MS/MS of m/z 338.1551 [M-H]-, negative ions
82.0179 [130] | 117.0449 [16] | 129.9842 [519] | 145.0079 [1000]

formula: C16H25N3O3S
fragments: 145.0079 C4H5N2O2S-; 129.9842 C3H2N2O2S-
smiles: C1CCCCC(NC(=O)CS(=O)(=O)c2nccn2C2CC2)CC1
instrument: Bruker timsTOF Pro 2
collision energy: 60 eV
ccs: 181.9
